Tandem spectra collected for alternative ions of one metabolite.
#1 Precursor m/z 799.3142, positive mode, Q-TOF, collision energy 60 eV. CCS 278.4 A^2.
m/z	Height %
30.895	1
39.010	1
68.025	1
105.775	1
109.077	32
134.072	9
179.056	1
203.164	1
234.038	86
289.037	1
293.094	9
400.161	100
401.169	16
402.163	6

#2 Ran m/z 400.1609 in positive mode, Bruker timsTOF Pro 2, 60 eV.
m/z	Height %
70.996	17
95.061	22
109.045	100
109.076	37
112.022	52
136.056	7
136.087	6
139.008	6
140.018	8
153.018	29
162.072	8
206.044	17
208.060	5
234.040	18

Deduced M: 399.1535 from 799.3142 as [2M+H]+; 399.1536 from 400.1609 as [M+H]+.
FORMULA: C20H22FN5OS
FRAGMENTS: from the [2M+H]+ precursor, 400.161 C20H23FN5OS+
SMILES: Cc1nc(Cc2ccc(F)cc2)sc1C(=O)N1CC(N)C(c2ccnn2C)C1
